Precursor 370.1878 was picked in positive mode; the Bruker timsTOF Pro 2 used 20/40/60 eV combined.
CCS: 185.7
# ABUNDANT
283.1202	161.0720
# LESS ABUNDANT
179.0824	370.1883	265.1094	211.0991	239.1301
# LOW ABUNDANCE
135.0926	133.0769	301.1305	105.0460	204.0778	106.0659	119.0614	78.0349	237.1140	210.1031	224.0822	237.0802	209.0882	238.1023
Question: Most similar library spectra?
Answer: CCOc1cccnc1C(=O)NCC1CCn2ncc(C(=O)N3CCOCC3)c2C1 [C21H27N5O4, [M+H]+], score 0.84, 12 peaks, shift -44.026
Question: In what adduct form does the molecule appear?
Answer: [M+H]+
Question: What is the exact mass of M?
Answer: 369.1801
Question: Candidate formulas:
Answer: C19H23N5O3 (+1.2 ppm), C16H30ClF2N3S (-3.2 ppm), C18H27NO7 (+4.8 ppm), C17H20FN9 (-5.5 ppm), C15H29ClFN3O4 (-6.9 ppm); 52 CHNOPSFCl formulas within 10 ppm
Question: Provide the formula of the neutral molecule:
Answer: C19H23N5O3
Question: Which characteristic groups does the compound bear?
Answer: amide, pyridine, morpholine, pyrazole
Question: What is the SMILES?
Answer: n1ccccc1C(=O)NCC1CCn2ncc(C(=O)N3CCOCC3)c2C1
